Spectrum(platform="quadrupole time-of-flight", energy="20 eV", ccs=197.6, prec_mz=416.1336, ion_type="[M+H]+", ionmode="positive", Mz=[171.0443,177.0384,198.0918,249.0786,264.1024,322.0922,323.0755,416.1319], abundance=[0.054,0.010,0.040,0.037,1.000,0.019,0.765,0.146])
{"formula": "C20H16F3N5O2", "fragments": "323.0755 C14H10F3N4O2+; 264.1024 C17H14NO2+; 171.0443 C11H7O2+", "smiles": "CC1=C(C(=O)Nc2ccccc2)C(c2cccc(O)c2)n2nc(C(F)(F)F)nc2N1"}
